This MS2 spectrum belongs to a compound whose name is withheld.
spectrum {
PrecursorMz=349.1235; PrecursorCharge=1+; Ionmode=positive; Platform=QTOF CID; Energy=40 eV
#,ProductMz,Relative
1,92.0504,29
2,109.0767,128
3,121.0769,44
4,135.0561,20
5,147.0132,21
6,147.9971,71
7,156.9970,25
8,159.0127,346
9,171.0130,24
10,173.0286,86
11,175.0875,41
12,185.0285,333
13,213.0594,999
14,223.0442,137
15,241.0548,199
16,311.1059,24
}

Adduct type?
[M+H]+
Calc. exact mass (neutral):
348.1153
Composition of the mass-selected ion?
C17H19ClFN4O+
For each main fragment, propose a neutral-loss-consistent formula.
241.0548 C11H11ClFN2O+; 223.0442 C11H9ClFN2+; 213.0594 C10H11ClFN2+; 185.0285 C8H7ClFN2+; 175.0875 C10H11N2O+; 173.0286 C7H7ClFN2+; 159.0127 C6H5ClFN2+
What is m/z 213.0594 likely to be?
C10H11ClFN2+
Q: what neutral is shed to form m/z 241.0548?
C6H8N2
What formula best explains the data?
C17H18ClFN4O
Ring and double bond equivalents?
10
Substructure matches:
amide; aniline nitrogen; pyridine; piperidine; aryl fluoride; aryl chloride
SMILES:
O=C(Nc1ccc(C)cn1)C1CCCN(c2ncc(Cl)cc2F)C1
Name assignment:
1-(5-chloro-3-fluoropyridin-2-yl)-N-(5-methylpyridin-2-yl)piperidine-3-carboxamide
